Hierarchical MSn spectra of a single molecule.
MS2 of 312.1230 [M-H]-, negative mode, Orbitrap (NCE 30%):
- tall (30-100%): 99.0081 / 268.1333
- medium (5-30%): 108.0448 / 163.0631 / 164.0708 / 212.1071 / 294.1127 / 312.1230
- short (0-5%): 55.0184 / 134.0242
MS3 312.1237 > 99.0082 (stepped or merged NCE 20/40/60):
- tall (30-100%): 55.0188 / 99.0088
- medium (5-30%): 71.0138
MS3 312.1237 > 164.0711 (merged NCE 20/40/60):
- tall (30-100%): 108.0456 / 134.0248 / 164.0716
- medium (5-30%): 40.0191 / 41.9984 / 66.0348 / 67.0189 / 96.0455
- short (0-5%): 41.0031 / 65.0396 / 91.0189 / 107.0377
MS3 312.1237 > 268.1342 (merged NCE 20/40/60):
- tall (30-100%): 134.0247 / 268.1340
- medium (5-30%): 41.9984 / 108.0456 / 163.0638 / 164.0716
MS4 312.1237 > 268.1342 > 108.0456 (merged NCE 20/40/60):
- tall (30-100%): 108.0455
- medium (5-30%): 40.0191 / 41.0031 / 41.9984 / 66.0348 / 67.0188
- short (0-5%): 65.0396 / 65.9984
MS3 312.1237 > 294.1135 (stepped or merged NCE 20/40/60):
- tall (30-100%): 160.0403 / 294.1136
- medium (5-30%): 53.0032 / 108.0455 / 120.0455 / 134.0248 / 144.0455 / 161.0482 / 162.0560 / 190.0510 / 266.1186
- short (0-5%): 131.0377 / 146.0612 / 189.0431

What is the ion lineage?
C18H18NO4- -(C14H15NO)-> C4H3O3-
C18H18NO4- -(C9H8O2)-> C9H10NO2-
C18H18NO4- -(CO2)-> C17H18NO2- -(C11H12O)-> C6H6NO-
C18H18NO4- -(H2O)-> C18H16NO3-
Formula: C18H19NO4
Smiles: C(Cc1ccccc1)Oc1cccc(NC(=O)CCC(=O)O)c1
